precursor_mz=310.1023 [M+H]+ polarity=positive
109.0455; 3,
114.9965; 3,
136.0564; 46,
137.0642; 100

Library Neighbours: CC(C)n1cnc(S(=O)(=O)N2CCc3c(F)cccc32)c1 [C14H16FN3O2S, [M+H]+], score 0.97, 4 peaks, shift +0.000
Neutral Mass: 309.0947
Candidate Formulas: C14H16FN3O2S (+1.0 ppm), C13H15N3O6 (-3.4 ppm), C9H11F4N7O (-3.6 ppm), C14H13F2N3O3 (+8.2 ppm), C10H12FN9S (+9.7 ppm); 47 CHNOPSFCl formulas within 10 ppm
Formula: C14H16FN3O2S
Smiles: CC(C)n1cnc(S(=O)(=O)N2CCc3cccc(F)c32)c1
Name: 7-fluoro-1-{[1-(propan-2-yl)-1H-imidazol-4-yl]sulfonyl}-2,3-dihydro-1H-indole
Instrument: Bruker timsTOF Pro 2
Collision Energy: 40 eV
Ccs: 168.9
